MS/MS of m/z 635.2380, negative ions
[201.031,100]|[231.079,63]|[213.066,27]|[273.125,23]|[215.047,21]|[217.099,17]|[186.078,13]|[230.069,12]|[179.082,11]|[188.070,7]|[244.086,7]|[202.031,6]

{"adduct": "[2M-H]-", "formula": "C16H18N2O5", "fragments": "273.125 C15H17N2O3-, 231.079 C12H11N2O3-, 217.099 C12H13N2O2-, 215.047 C11H7N2O3-, 213.066 C12H9N2O2-", "groups": "carboxylic acid; amide; pyridine; furan", "smiles": "Cc1oc(CNC(=O)c2ccc(OC(C)C)nc2)cc1C(=O)O", "instrument": "Bruker timsTOF Pro 2", "collision_energy": "60 eV", "ccs": "264.9"}
